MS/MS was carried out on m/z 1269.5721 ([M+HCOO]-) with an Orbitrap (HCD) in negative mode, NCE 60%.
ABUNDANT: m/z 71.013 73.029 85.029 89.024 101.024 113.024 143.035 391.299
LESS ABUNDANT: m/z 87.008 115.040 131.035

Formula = C57H92O28
Diagnostic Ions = 113.024 = hexuronic-acid or hexose ring fragment
Class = Prenol lipids / Terpene glycosides
Np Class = Terpenoids / Triterpenoids
Smiles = C1(O)C(O)C(CO)OC(OC2C(O)CC3(C)C(CCC4(C)C3CC=C3C5CC(C)(C)CCC5(C(=O)OC5OCC(O)C(O)C5OC5OC(C)C(OC6OCC(O)C(OC7OCC(O)(CO)C7O)C6O)C(O)C5O)C(O)CC34C)C2(CO)CO)C1O
Name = Platycodin D
Main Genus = Platycodon
